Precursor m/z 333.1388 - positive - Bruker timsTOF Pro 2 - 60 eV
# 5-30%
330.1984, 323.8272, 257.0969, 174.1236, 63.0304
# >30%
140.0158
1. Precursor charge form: [M+H]+
2. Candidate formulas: C16H20N4O2S (+2.5 ppm), C13H19ClF2N6 (-3.8 ppm), C13H24ClF3N2S (+4.3 ppm), C23H21Cl (-5.0 ppm), C17H21N2O3P (+7.7 ppm); 66 CHNOPSFCl formulas within 10 ppm
3. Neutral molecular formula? C16H20N4O2S
4. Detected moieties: amide; piperidine
5. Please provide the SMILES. C1CCC(c2noc(C3CC3)n2)CN1C(=O)c1c(C)nsc1C
6. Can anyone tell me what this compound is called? 3-(5-cyclopropyl-1,2,4-oxadiazol-3-yl)-1-(3,5-dimethyl-1,2-thiazole-4-carbonyl)piperidine
